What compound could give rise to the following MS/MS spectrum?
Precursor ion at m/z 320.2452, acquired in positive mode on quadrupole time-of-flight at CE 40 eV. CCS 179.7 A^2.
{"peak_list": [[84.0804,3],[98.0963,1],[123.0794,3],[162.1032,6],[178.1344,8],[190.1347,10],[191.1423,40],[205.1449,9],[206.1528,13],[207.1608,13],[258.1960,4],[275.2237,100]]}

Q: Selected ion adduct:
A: [M+H]+
Q: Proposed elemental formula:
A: C17H29N5O
Q: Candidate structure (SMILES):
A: Cc1cc(CNC(C(N)=O)C(C)(C)C)nc(N2CCCCC2)n1
Q: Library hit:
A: 3,3-dimethyl-2-({[6-methyl-2-(piperidin-1-yl)pyrimidin-4-yl]methyl}amino)butanamide
